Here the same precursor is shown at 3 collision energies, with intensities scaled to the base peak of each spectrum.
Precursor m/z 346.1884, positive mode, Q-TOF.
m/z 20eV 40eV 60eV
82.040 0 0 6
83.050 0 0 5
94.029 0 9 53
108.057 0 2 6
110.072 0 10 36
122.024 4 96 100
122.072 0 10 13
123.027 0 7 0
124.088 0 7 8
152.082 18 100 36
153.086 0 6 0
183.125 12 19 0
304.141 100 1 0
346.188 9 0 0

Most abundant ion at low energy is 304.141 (C14H18N5O3+); at high energy it is 122.024 (C6H4NO2+).
ADDUCT: [M+H]+
FORMULA: C17H23N5O3
SMILES: CC(C)Oc1ncccc1C(=O)N(C)CC1OCCC1c1ncn[nH]1
